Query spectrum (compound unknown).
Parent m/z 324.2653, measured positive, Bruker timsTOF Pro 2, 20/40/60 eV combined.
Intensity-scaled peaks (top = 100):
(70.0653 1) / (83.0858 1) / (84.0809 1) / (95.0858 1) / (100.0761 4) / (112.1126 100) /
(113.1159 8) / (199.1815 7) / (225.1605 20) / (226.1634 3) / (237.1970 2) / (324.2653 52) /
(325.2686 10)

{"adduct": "[M+H]+", "neutral_mass": "323.2573", "precursor_ion": "C18H34N3O2+", "fragments": "225.1605 C12H21N2O2+, 199.1815 C11H23N2O+, 112.1126 C7H14N+, 100.0761 C5H10NO+", "diagnostic_ions": "100.0761 = methylene-morpholinium", "formula": "C18H33N3O2", "rdbe": "4", "groups": "tertiary amine; urea; piperidine; morpholine", "smiles": "O=C(NC1CCCCC1)N1CCC(CCN2CCOCC2)CC1"}
